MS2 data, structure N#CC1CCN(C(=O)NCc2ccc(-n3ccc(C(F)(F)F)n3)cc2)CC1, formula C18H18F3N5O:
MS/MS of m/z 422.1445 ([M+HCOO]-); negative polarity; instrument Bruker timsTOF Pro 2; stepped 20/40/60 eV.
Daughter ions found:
strong (>30%): 376.1390 [C18H17F3N5O-]
medium (5-30%): 211.0485 [C10H6F3N2-] 266.0551 [C12H7F3N3O-]
Collision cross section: 203.8
